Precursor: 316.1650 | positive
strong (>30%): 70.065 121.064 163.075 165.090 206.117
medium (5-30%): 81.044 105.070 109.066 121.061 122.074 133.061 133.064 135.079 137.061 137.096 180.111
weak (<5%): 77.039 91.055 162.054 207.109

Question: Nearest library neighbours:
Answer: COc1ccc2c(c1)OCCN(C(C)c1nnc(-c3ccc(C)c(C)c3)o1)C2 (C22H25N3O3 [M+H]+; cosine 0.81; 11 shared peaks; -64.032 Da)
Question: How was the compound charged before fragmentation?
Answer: [M+H]+
Question: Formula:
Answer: C17H21N3O3
Question: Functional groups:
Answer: methoxy, tertiary amine, benzene ring
Question: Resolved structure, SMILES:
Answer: c12cc(OC)ccc1CN(C(C)c1nc(C3CC3)no1)CCO2
Question: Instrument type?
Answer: Bruker timsTOF Pro 2
Question: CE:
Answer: 40 eV
Question: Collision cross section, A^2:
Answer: 175.9
